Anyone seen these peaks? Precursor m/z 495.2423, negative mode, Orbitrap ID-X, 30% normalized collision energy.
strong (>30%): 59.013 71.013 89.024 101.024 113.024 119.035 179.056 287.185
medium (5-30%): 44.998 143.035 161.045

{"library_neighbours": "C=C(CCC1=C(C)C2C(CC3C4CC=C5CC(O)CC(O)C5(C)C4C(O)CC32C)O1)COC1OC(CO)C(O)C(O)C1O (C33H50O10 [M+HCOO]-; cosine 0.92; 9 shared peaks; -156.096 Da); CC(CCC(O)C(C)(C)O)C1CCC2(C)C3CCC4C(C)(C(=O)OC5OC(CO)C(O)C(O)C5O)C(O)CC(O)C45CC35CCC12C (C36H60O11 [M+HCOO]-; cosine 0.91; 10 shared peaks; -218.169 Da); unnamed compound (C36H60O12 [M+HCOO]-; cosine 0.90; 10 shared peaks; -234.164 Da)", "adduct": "[M+HCOO]-", "formula": "C21H38O10", "precursor_ion": "C22H39O12-", "fragments": "287.185 C15H27O5-; 89.024 C3H5O3-; 59.013 C2H3O2-", "class": "Prenol lipids / Terpene glycosides", "smiles": "CC(C)(O)C1CCC2(CO)C(O)CCC(C)(O)C2C1OC1OC(CO)C(O)C(O)C1O", "name": "Dictamnoside D", "reported_from": "Dictamnus dasycarpus"}
